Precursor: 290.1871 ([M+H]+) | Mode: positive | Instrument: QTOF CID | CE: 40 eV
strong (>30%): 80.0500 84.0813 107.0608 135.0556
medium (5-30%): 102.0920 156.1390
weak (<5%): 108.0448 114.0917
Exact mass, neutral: 289.1790. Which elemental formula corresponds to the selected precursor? C16H24N3O2+. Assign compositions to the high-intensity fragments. 135.0556 C7H7N2O+; 107.0608 C6H7N2+; 84.0813 C5H10N+. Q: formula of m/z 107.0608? C6H7N2+. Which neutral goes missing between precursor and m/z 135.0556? C9H17NO. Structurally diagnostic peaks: 84.0813 = tetrahydropyridinium (piperidine type). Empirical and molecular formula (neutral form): C16H23N3O2. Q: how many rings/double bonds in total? 7. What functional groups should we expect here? amide; piperidine; pyrazole. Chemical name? 1-(3-cyclopropyl-1H-pyrazole-4-carbonyl)-3-(cyclopropylmethoxy)piperidine. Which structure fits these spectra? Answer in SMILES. O=C(c1c[nH]nc1C1CC1)N1CCCC(OCC2CC2)C1.
